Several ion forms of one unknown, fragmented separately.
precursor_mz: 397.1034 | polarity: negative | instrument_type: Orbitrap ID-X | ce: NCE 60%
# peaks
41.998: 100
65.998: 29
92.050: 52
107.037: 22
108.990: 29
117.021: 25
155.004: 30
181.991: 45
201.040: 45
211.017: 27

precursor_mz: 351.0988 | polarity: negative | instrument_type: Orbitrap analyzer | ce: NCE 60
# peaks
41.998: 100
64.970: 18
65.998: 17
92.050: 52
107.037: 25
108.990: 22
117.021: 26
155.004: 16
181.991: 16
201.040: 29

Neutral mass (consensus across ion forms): 352.1052 from 397.1034 as [M+HCOO]-; 352.1061 from 351.0988 as [M-H]-
formula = C14H19F3N2O3S
fragments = from the [M+HCOO]- precursor, 117.021 C7H3NO-; 108.990 C3F3O-; 92.050 C6H6N-; 41.998 CNO-
smiles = O=S(=O)(c1ccc(NC(=O)CC(F)(F)F)cc1)N(C)CCCC
